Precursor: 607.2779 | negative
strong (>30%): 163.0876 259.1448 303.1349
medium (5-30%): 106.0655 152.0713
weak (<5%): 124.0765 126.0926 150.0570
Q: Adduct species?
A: [2M-H]-
Q: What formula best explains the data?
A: C16H20N2O4
Q: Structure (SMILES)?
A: Cc1cc(NC(=O)CN2CCCCCC2=O)cc(C(=O)O)c1
Q: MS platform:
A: Bruker timsTOF Pro 2
Q: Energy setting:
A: 60 eV
Q: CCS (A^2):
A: 247.8
